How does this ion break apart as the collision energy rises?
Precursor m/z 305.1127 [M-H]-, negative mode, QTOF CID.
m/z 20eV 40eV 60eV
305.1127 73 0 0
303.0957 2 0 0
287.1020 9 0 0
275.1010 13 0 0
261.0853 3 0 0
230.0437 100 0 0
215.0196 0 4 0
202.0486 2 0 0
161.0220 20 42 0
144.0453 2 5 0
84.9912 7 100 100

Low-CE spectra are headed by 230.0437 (C10H7F3NO2-); high-CE spectra are headed by 84.9912 (CF3O-).
{"formula": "C13H17F3N2O3", "smiles": "CC(NC(=O)N(C)CCO)c1ccc(OC(F)(F)F)cc1"}
